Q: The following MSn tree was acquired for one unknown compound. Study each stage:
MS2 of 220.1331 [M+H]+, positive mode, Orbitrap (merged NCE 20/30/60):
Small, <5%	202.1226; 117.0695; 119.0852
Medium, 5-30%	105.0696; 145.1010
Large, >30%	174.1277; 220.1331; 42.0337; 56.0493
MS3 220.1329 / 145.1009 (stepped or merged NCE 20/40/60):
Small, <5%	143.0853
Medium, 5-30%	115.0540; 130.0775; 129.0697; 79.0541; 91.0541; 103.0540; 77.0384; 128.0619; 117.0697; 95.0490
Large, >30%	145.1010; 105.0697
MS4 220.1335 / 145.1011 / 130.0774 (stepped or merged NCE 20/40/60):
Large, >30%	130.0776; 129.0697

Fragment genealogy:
C13H18NO2+, minus C2H5NO2 gives C11H13+, minus CH3 gives C10H10+
Question: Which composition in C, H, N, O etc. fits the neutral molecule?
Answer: C13H17NO2
Question: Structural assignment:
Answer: Cc1cccc(C2(C(=O)O)CCNCC2)c1
